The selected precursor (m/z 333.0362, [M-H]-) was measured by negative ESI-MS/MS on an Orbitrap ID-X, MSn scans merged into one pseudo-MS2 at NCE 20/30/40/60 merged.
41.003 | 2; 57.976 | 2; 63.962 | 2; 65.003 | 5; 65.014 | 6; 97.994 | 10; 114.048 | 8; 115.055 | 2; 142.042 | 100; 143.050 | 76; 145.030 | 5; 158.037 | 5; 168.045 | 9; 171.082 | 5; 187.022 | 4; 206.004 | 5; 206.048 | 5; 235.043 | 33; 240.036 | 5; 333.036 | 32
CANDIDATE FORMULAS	C10H21Cl2N2O2PS (-1.1 ppm), C11H14ClF3O6 (+1.1 ppm), C15H14N2O3S2 (-3.3 ppm); 55 CHNOPSFCl formulas within 5 ppm
FORMULA	C15H14N2O3S2
FRAGMENTS	235.043 C12H11O3S-, 143.050 C10H7O-, 142.042 C10H6O-
SMILES	CCOc1ccc(S(=O)(=O)Nc2nccs2)c2ccccc12
